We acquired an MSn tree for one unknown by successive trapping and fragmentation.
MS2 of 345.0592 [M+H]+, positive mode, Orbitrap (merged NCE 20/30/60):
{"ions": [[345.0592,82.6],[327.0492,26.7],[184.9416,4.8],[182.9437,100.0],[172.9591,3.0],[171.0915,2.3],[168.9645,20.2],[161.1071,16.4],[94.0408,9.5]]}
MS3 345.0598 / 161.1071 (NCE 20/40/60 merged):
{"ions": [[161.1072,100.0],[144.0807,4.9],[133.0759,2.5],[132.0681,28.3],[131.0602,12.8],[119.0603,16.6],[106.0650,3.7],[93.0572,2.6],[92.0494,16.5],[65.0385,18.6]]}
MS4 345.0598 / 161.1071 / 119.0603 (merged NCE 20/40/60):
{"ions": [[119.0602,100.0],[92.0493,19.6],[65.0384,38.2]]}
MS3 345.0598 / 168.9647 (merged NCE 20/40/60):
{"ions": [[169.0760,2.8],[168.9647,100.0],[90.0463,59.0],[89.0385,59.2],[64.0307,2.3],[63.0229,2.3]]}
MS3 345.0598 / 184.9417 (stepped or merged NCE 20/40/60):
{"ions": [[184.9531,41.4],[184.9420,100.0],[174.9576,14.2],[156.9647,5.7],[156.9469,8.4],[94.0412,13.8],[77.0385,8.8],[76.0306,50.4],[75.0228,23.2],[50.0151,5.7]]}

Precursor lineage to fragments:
C17H18BrN2O+, minus C7H5BrO gives C10H13N2+, minus C3H6 gives C7H7N2+
FORMULA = C17H17BrN2O
SMILES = O=C(Nc1ccccc1N1CCCC1)c1ccccc1Br
NAME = 2-bromo-N-(2-pyrrolidin-1-ylphenyl)benzamide
